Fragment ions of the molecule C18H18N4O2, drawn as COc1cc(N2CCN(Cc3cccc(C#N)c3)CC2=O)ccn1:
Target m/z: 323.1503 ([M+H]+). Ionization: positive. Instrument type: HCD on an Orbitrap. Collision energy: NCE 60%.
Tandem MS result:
80.0490 4 C5H6N+
108.0439 10 C6H6NO+
110.0595 5 C6H8NO+
116.0490 19 C8H6N+
121.0391 5 C6H5N2O+
123.0673 37
135.0548 4 C7H7N2O+
136.0626 6 C7H8N2O+
137.0704 100 C7H9N2O+
148.0625 3 C8H8N2O+
151.0860 81 C8H11N2O+
159.0912 5 C10H11N2+
